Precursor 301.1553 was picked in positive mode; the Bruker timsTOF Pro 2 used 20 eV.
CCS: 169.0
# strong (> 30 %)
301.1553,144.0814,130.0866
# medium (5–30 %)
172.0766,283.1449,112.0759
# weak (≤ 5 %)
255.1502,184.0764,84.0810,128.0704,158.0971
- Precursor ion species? [M+H]+
- Deduce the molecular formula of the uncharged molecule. C17H20N2O3
- Structure, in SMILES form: Cc1cccc2[nH]cc(CC(=O)N3CCCC(C(=O)O)C3)c12
- Name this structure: 1-[2-(4-methyl-1H-indol-3-yl)acetyl]piperidine-3-carboxylic acid
